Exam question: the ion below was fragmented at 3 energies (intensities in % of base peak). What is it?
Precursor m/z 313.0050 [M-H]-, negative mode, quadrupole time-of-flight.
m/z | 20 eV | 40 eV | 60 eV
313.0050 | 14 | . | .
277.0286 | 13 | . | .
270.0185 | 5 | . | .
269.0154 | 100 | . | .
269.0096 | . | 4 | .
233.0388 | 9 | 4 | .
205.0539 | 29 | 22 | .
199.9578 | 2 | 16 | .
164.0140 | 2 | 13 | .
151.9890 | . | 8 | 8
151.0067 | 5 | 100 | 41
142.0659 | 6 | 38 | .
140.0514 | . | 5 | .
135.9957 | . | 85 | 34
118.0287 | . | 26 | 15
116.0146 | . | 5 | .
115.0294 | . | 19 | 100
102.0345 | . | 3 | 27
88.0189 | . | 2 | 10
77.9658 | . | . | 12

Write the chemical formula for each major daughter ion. 277.0286 C12H9N2O4S-; 269.0154 C11H10ClN2O2S-; 199.9578 C7H3ClNO2S-; 135.9957 C7H3ClN-; 102.0345 C7H4N-; 77.9658 NO2S-. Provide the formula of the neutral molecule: C12H11ClN2O4S. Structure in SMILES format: N#Cc1ccc(S(=O)(=O)N2CCC(C(=O)O)C2)c(Cl)c1.
